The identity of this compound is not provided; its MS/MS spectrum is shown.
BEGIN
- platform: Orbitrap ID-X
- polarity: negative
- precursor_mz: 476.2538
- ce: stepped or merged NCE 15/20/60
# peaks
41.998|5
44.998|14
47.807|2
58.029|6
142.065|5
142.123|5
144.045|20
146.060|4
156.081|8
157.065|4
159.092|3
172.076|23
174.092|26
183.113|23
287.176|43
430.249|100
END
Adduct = [M+HCOO]-
Neutral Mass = 431.2573
Precursor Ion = C28H34N3O4-
Fragments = 430.249 C27H32N3O2-, 287.176 C17H23N2O2-, 183.113 C9H15N2O2-, 174.092 C11H12NO-, 172.076 C11H10NO-, 156.081 C11H10N-, 144.045 C9H6NO-, 58.029 C2H4NO-
Neutral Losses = CH2O2 (formic acid from the adduct) to 430.249
Diagnostic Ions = 41.998 = cyanate
Formula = C27H33N3O2
Rdbe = 13
Groups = amide, lactam, benzene ring, indole
Smiles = CC(C)CCNC(=O)C1(C)CCc2ccccc2C(=O)N1CCc1c[nH]c2ccccc12
